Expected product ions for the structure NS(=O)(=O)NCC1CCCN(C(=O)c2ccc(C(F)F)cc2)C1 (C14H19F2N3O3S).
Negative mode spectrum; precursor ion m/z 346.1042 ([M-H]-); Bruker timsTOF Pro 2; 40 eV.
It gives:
strong (>30%): 267.1320 127.0367 94.9921 79.9808
medium (5-30%): 346.1044 238.1053 170.0429 107.0307 78.9729 77.9655
weak (<5%): 265.1159 247.1256 106.9915 63.9627
